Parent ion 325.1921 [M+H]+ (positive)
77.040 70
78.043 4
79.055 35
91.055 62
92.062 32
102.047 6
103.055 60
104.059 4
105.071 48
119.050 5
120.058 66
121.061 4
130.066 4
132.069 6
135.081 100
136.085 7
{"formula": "C20H24N2O2", "fragments": "135.081 C9H11O+, 120.058 C8H8O+, 103.055 C8H7+, 91.055 C7H7+, 77.040 C6H5+", "diagnostic_ions": "91.055 = benzyl/tropylium, 77.040 = phenyl", "smiles": "COc1cc(CN2CCc3c(cccc3NC(C)=O)C2)ccc1C", "instrument": "Bruker timsTOF Pro 2", "collision_energy": "60 eV", "ccs": "182.3"}
